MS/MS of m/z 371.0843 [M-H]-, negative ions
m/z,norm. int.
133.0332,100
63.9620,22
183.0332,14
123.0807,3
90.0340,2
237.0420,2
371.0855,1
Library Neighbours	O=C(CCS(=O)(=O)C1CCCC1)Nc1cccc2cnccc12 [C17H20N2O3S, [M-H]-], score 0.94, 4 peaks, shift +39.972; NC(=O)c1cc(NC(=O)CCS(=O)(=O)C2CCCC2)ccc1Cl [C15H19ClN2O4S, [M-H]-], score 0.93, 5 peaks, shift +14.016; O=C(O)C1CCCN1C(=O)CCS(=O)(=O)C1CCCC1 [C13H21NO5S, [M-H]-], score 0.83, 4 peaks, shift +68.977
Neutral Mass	372.0911
Formula	C16H21ClN2O4S
Precursor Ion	C16H20ClN2O4S-
Fragments	183.0332 C8H8ClN2O-; 133.0332 C5H9O2S-; 63.9620 O2S-
Smiles	O=C(CCS(=O)(=O)C1CCCC1)Nc1cc(C(=O)NC)ccc1Cl
Instrument	Bruker timsTOF Pro 2
Collision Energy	40 eV
Ccs	185.5
